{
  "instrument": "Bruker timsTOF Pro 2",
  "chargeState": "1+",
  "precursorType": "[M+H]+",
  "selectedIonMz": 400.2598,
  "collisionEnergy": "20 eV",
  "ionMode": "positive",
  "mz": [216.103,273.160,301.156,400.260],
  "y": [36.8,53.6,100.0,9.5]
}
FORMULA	C23H33N3O3
FRAGMENTS	301.156 C17H21N2O3+; 273.160 C16H21N2O2+; 216.103 C13H14NO2+
SMILES	CC(C)(NC(=O)C1CCCN(C(=O)c2ccccc2)C1)C(=O)NCC1CCCC1
